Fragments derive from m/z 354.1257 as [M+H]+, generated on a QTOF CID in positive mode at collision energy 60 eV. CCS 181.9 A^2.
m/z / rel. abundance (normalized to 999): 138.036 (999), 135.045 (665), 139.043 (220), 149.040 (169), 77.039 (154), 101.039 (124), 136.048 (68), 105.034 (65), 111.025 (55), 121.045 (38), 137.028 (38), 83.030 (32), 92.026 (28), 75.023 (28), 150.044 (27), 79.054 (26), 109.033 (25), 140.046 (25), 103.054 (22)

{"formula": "C19H16FN3O3", "smiles": "N(Cc1nnc(-c2ccccc2OC)o1)c1cc(F)ccc1OCC#C"}
